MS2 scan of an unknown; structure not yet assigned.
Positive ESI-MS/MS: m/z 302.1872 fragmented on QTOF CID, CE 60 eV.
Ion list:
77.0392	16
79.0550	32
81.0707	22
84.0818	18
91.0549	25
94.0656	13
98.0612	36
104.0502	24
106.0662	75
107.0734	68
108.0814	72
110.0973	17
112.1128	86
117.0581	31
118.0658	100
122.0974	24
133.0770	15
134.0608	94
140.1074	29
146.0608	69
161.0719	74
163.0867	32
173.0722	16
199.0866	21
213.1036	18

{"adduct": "[M+H]+", "formula": "C17H23N3O2", "smiles": "c1(NC(=O)C2CCN(C)C(C)C2)ccc2c(c1)NC(=O)CC2"}
